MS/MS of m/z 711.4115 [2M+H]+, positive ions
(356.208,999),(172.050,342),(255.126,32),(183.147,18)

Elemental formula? C19H25N5O2
Determine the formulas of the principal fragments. 356.208 C19H26N5O2+, 172.050 C9H6N3O+
What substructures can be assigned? amide; tertiary amine; benzene ring; piperidine; morpholine
SMILES: c1cc(C(=O)N2CCC(N3CCOC(C)C3)CC2)ccc1-c1ncn[nH]1
Instrument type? Bruker timsTOF Pro 2
CE: stepped 20/40/60 eV
Collision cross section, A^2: 277.7
